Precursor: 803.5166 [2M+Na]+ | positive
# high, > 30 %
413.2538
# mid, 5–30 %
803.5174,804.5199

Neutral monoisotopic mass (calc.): 390.2631
Neutral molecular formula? C21H34N4O3
Looking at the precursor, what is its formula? C42H68N8NaO6+
MS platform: Bruker timsTOF Pro 2
Collision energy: 20 eV
Collision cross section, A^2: 277.1
